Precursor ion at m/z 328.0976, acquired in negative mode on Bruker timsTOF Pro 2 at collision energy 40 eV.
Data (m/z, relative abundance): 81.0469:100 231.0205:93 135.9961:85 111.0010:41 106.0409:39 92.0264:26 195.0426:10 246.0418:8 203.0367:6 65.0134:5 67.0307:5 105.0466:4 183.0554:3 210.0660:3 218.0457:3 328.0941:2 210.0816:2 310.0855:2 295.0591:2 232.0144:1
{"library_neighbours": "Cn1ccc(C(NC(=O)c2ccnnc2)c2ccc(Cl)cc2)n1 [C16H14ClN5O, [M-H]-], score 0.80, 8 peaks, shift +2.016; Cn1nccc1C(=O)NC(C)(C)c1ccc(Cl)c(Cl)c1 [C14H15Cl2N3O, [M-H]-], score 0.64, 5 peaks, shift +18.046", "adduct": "[M-H]-", "candidate_formulas": "C16H16ClN5O (+1.6 ppm), C8H14F3N7O4 (-3.2 ppm), C9H18F2N5O4P (-4.8 ppm); 62 CHNOPSFCl formulas within 10 ppm", "formula": "C16H16ClN5O", "smiles": "Cc1cc(C(=O)NC(c2ccc(Cl)cc2)c2ccn(C)n2)[nH]n1"}
